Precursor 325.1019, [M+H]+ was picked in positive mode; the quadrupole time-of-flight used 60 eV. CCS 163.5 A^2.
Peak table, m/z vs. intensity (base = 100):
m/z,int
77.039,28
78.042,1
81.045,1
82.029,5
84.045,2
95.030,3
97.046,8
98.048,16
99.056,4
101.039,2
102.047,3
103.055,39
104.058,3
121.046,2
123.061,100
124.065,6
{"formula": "C15H17FN2O3S", "smiles": "Cc1cc(NC(=O)C(C)S(=O)Cc2ccc(C)c(F)c2)on1"}
